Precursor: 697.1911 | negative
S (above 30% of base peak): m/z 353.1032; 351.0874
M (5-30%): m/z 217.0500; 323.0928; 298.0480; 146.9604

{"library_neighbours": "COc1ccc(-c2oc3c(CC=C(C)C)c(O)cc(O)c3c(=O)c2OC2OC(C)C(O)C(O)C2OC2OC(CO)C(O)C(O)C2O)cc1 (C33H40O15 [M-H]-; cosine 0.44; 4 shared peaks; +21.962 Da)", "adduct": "[M+Cl]-", "neutral_mass": "662.2211", "formula": "C32H38O15", "np_class": "Shikimates and Phenylpropanoids; Flavonoids", "groups": "phenol; alcohol; glycoside; benzene ring; prenyl", "smiles": "CC(C)=CCc1c(OC2OC(CO)C(O)C(O)C2O)cc(O)c2c(=O)c(OC3OC(C)C(O)C(O)C3O)c(-c3ccc(O)cc3)oc12", "name": "Epimedoside A", "main_family": "Berberidaceae", "instrument": "Orbitrap ID-X", "collision_energy": "60% (normalized)"}
